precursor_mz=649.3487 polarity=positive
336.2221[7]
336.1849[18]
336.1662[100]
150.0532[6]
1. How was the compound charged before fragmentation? [2M+Na]+
2. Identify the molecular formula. C18H23N3O2
3. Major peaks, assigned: 150.0532 C6H9NNaO2+
4. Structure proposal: O=C(NCc1nccn1CCCc1ccccc1)C1CCCO1
5. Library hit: N-{[1-(3-phenylpropyl)-1H-imidazol-2-yl]methyl}oxolane-2-carboxamide
6. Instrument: Bruker timsTOF Pro 2
7. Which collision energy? 20/40/60 eV combined
8. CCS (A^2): 265.0
